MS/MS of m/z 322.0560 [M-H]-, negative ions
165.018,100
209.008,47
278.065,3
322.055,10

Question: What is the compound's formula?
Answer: C15H14FNO4S
Question: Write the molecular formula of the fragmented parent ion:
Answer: C15H13FNO4S-
Question: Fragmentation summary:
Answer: 165.018 C9H6FS-
Question: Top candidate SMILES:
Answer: Cc1c(C(=O)N2CCOCC2C(=O)O)sc2cccc(F)c12
Question: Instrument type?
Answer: Bruker timsTOF Pro 2
Question: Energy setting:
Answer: 20 eV
Question: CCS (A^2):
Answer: 249.0
